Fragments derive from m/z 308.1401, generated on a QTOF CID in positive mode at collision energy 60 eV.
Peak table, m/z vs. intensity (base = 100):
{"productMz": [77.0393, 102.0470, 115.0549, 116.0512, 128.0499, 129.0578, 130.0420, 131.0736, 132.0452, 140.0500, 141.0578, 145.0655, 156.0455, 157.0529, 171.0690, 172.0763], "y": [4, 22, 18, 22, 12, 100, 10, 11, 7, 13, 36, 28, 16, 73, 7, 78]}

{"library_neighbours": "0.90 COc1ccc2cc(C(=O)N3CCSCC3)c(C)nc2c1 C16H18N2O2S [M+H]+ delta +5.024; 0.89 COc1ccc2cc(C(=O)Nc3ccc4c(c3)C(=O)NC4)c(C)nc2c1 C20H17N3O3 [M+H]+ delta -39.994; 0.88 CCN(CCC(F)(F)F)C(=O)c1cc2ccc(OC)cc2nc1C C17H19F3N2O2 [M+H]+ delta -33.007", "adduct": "[M+H]+", "neutral_mass": "307.1321", "formula": "C18H17N3O2", "fragments": "172.0763 C11H10NO+; 157.0529 C10H7NO+; 156.0455 C10H6NO+; 141.0578 C10H7N+; 140.0500 C10H6N+; 131.0736 C9H9N+; 129.0578 C9H7N+; 128.0499 C9H6N+", "diagnostic_ions": "77.0393 = phenyl", "smiles": "COc1ccc2cc(C(=O)NCc3ccccn3)c(C)nc2c1"}
